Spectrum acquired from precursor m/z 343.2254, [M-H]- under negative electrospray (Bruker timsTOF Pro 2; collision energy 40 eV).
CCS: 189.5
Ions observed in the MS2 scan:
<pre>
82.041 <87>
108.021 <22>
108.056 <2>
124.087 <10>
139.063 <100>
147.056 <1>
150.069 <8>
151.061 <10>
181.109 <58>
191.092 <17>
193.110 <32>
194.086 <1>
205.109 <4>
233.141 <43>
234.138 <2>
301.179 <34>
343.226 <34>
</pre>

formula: C18H28N6O
fragments: 301.179 C15H21N6O-; 233.141 C12H17N4O-; 193.110 C9H13N4O-; 191.092 C9H11N4O-; 181.109 C8H13N4O-; 139.063 C5H7N4O-; 108.021 C4H2N3O-; 82.041 C3H4N3-
neutral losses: C3H6 (propene) to 301.179
groups: amide; tertiary amine; pyrrolidine; pyrazole
smiles: Cc1nn(C)c(C)c1C1CCCN1CC(=O)Nc1ccnn1C(C)C
